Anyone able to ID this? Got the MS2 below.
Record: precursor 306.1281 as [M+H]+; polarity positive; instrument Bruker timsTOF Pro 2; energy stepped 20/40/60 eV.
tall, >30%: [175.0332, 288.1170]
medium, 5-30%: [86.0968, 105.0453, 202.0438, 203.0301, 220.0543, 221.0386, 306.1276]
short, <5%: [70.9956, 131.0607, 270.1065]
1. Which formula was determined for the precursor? C15H20N3O2S+
2. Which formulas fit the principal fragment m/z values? 288.1170 C15H18N3OS+; 220.0543 C10H10N3OS+; 203.0301 C10H7N2OS+; 202.0438 C10H8N3S+; 175.0332 C9H7N2S+; 86.0968 C5H12N+
3. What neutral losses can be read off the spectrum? H2O (water) to 288.1170
4. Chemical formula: C15H19N3O2S
5. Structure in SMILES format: CCC(NC(=O)Cc1csc(-c2ccccn2)n1)C(C)O
